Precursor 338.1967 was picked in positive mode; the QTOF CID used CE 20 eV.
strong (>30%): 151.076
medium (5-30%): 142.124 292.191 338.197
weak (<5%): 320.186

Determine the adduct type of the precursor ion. [M+H]+. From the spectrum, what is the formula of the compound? C18H27NO5. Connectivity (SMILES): CCOC1CC(NC(=O)c2cc(C(C)C)oc2C)(C(=O)O)C1(C)C.
